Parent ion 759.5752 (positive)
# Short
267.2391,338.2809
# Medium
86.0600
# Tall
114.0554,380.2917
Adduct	[2M+H]+
Neutral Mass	379.2835
Formula	C21H37N3O3
Precursor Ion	C42H75N6O6+
Fragments	380.2917 C21H38N3O3+; 114.0554 C5H8NO2+; 86.0600 C4H8NO+
Smiles	CC(=O)N(C)CC(=O)NCC1CCC(CNC(=O)C2CCC(C)CC2)CC1
Instrument	Bruker timsTOF Pro 2
Collision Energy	20/40/60 eV combined
Ccs	278.4
